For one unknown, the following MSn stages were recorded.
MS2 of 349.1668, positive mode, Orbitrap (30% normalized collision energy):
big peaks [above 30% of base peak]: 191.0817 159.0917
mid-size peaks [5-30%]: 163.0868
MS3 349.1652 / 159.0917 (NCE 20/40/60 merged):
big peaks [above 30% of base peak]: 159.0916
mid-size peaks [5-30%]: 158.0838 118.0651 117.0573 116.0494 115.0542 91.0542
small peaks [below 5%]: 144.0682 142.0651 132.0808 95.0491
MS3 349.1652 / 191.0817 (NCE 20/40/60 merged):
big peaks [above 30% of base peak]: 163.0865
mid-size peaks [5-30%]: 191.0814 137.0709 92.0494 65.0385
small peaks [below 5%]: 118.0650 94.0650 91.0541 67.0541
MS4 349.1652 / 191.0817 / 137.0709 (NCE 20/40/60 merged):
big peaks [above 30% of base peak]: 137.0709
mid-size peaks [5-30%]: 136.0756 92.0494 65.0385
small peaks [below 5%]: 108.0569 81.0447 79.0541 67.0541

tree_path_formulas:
C20H21N4O2+, minus C10H10N2O2 gives C10H11N2+
C20H21N4O2+, minus C10H10N2 gives C10H11N2O2+, minus C3H2O gives C7H9N2O+
adduct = [M+H]+
formula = C20H20N4O2
smiles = O=c1cc2c(nn1C(C)C(=O)Nc1cc(C)nc3ccccc13)CCC2
